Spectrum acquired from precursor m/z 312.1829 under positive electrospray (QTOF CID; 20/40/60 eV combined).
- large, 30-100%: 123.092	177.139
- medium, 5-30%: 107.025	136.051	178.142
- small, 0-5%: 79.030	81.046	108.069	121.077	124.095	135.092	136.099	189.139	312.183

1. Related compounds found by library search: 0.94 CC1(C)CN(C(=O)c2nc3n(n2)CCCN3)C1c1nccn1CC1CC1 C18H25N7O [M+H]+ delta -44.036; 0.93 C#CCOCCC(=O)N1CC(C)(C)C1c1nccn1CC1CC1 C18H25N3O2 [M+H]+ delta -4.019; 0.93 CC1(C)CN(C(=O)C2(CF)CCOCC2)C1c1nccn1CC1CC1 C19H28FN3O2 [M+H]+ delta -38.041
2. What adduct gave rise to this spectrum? [M+H]+
3. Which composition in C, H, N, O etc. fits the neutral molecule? C17H21N5O
4. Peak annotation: 177.139 C11H17N2+, 136.051 C6H6N3O+, 135.092 C8H11N2+, 123.092 C7H11N2+, 107.025 C5H3N2O+, 79.030 C4H3N2+
5. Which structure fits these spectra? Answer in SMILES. CC1(C)CN(C(=O)c2cccnn2)C1c1nccn1CC1CC1
